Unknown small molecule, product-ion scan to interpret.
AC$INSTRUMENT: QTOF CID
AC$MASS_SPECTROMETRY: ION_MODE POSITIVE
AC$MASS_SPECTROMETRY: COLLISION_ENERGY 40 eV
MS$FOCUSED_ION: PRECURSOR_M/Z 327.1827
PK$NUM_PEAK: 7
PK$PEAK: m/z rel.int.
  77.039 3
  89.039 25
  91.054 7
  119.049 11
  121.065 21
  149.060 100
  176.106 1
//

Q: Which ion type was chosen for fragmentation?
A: [M+H]+
Q: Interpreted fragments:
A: 149.060 C9H9O2+; 121.065 C8H9O+; 119.049 C8H7O+; 91.054 C7H7+; 89.039 C7H5+; 77.039 C6H5+
Q: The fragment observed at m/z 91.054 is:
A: C7H7+
Q: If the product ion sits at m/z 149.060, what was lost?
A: C9H14N4
Q: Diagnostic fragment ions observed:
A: 91.054 = benzyl/tropylium, 77.039 = phenyl
Q: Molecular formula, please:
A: C18H22N4O2
Q: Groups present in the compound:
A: amide, methoxy, aniline nitrogen, benzene ring, pyrimidine
Q: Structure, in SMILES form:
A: COCc1cccc(C(=O)N2CCCN(c3ncccn3)CC2)c1
